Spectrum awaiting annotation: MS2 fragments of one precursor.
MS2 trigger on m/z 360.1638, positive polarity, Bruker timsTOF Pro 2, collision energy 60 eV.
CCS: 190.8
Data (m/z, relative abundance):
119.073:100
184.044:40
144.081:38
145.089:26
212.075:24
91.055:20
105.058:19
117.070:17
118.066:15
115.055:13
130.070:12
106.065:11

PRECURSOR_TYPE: [M+H]+. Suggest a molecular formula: C20H25NO3S. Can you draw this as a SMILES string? C1(CO)CN(c2ccc(S(=O)(=O)CC)cc2)CCC1c1ccccc1.
